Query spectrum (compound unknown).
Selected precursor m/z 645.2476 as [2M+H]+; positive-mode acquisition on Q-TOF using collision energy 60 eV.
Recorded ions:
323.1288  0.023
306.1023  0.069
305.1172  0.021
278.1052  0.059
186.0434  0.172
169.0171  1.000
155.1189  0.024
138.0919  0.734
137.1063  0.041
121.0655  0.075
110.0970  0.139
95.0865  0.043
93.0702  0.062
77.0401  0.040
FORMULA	C15H19ClN4O2
SMILES	O=C1CCC(NC(=O)c2[nH]nc(C3CC3)c2Cl)C(C2CC2)N1
NAME	4-chloro-3-cyclopropyl-N-[(2S,3R)-2-cyclopropyl-6-oxopiperidin-3-yl]-1H-pyrazole-5-carboxamide
